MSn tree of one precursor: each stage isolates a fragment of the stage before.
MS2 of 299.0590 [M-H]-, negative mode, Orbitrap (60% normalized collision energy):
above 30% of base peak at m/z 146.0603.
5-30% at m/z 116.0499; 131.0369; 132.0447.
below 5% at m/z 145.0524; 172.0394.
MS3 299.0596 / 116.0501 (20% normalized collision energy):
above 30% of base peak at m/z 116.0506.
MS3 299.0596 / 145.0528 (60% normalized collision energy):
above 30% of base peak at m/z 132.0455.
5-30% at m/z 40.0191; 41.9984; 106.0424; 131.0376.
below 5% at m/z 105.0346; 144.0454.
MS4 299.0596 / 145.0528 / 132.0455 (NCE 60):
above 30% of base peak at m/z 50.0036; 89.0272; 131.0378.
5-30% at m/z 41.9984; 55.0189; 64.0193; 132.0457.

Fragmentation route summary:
C16H12ClN2O2-, minus C8H6ClNO2 gives C8H6N-
formula	C16H13ClN2O2
name	N-(4-chlorophenyl)-2-(7-methyl-1,2-benzisoxazol-3-yl)acetamide
smiles	Cc1cccc2c(CC(=O)Nc3ccc(Cl)cc3)noc12
